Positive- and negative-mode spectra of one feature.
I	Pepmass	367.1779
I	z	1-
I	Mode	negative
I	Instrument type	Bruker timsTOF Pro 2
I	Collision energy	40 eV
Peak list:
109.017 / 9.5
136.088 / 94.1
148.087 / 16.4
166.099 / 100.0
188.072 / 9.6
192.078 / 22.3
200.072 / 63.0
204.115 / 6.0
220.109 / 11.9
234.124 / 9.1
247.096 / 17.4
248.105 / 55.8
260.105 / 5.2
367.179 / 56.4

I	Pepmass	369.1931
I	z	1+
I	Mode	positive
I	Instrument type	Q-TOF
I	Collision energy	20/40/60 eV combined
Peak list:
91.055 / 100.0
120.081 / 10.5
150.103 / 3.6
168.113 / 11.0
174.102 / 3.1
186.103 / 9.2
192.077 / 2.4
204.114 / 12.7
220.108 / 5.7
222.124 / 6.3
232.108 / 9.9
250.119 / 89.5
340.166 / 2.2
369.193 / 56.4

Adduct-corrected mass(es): 368.1852 from 367.1779 as [M-H]-; 368.1858 from 369.1931 as [M+H]+.
1. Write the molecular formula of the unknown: C20H24N4O3
2. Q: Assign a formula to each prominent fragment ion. from the [M+H]+ precursor, 250.119 C12H16N3O3+, 204.114 C11H14N3O+, 168.113 C8H14N3O+, 120.081 C8H10N+, 91.055 C7H7+
3. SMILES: O=C(Nc1cc(C2CCOCC2)[nH]n1)C1CC(=O)N(Cc2ccccc2)C1
